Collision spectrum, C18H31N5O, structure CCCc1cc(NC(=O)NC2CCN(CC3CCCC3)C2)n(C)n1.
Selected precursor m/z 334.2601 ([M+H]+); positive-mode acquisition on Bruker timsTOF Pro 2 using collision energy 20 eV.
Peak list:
Abundant [above 30% of base peak]: 140.118 [C7H14N3+] 195.150 [C11H19N2O+] 334.263 [C18H32N5O+]
Less abundant [5-30%]: 166.098 [C8H12N3O+] 169.169 [C10H21N2+]
